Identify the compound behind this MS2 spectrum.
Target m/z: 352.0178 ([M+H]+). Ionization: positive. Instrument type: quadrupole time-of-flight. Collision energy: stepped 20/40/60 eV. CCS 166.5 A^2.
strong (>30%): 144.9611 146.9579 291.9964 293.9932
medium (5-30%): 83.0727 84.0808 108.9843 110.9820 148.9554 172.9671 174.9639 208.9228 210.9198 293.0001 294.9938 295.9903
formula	C13H15Cl2NO4S
smiles	c1cc(Cl)cc(S(=O)(=O)N2CCCCC2C(=O)OC)c1Cl
